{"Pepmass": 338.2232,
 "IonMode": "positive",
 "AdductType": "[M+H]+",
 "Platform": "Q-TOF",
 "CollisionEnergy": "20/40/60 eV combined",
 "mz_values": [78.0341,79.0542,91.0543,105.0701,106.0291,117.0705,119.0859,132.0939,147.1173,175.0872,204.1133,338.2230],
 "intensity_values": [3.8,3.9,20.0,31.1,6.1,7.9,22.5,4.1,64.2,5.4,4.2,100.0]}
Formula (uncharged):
C21H27N3O
Which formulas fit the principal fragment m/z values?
204.1133 C11H14N3O+; 175.0872 C10H11N2O+; 147.1173 C11H15+; 119.0859 C9H11+; 117.0705 C9H9+; 106.0291 C6H4NO+; 105.0701 C8H9+; 91.0543 C7H7+
Output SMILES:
CC(C)c1ccc(CCN2CCN(C(=O)c3ccncc3)CC2)cc1
